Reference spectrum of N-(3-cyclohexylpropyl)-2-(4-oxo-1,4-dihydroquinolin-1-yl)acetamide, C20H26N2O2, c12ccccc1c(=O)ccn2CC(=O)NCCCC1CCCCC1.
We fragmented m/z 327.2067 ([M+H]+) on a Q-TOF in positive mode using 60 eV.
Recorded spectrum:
+++ [30-100%]	146.061 [C9H8NO+]
++ [5-30%]	130.066 [C9H8N+],159.068 [C10H9NO+],81.070 [C6H9+],158.061 [C10H8NO+]
+ [0-5%]	79.054 [C6H7+],77.039 [C6H5+],118.065 [C8H8N+],91.055,186.055 [C11H8NO2+],117.058 [C8H7N+],104.050,128.050 [C9H6N+],83.086 [C6H11+]
CCS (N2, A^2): 189.6
